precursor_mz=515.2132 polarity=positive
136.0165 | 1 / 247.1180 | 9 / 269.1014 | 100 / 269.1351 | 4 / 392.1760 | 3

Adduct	[2M+Na]+
Neutral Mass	246.1117
Formula	C12H14N4O2
Groups	alcohol, urea, alkyne
Smiles	O=C(NCC#CCO)Nc1ccc(C2CC2)nn1
Instrument	Bruker timsTOF Pro 2
Collision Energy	20 eV
Ccs	240.5
